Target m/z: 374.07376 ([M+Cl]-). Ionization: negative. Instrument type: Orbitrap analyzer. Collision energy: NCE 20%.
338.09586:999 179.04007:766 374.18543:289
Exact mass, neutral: 339.1041
Which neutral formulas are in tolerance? C12H16F3N3O5 (+0.5 ppm), C18H17N3O2S (+0.6 ppm), C16H22NO3PS (-4.3 ppm), C12H20Cl2FN5O (+4.3 ppm), C17H22ClNO2S (-4.8 ppm); 39 CHNOPSFCl formulas within 5 ppm
Elemental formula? C18H17N3O2S
What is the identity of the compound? N-(4-{[(5-PHENYL-1,3,4-OXADIAZOL-2-YL)METHYL]SULFANYL}PHENYL)PROPANAMIDE
Best-matching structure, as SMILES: CCC(=O)Nc1ccc(SCc2nnc(-c3ccccc3)o2)cc1
